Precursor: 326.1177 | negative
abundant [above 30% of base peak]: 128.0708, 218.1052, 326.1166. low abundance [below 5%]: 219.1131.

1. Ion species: [M-H]-
2. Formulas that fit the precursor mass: C9H19ClF5N5 (+0.2 ppm), C12H23F2N3OS2 (-0.3 ppm), C14H21N3O4S (-0.9 ppm), C9H22ClN7O2S (+1.7 ppm); 24 CHNOPSFCl formulas within 5 ppm
3. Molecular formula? C14H21N3O4S
4. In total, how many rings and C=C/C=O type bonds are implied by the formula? 6
5. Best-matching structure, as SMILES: c1ccc(NS(=O)(=O)N(C)C)cc1OC(=O)N1CCCCC1
6. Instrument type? Orbitrap ID-X
7. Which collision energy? stepped or merged NCE 20/45/60
